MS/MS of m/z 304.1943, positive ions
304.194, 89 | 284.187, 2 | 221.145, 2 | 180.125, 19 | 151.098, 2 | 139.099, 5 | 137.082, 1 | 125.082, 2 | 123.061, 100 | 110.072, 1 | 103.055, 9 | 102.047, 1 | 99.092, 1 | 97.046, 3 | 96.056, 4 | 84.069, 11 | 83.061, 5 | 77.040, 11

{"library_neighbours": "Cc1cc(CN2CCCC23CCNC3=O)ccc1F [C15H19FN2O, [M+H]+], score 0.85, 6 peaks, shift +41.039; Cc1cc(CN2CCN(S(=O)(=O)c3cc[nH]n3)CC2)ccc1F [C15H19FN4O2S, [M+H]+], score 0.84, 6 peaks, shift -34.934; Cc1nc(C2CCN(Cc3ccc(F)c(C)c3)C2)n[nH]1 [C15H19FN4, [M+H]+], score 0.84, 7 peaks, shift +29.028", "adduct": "[M+H]+", "candidate_formulas": "C13H23F2N5O (-0.1 ppm), C15H29NO3S (+0.7 ppm), C16H22FN5 (+3.6 ppm), C15H26FNO4 (+8.0 ppm), C11H25N7OS (+9.5 ppm); 8 CHNOPSFCl formulas within 10 ppm", "formula": "C16H22FN5", "precursor_ion": "C16H23FN5+", "groups": "tertiary amine; benzene ring; piperazine; aryl fluoride", "smiles": "Cc1nc(CN2CCN(Cc3ccc(F)c(C)c3)CC2)n[nH]1", "name": "1-[(4-fluoro-3-methylphenyl)methyl]-4-[(5-methyl-1H-1,2,4-triazol-3-yl)methyl]piperazine", "instrument": "Bruker timsTOF Pro 2", "collision_energy": "20/40/60 eV combined", "ccs": "179.7"}
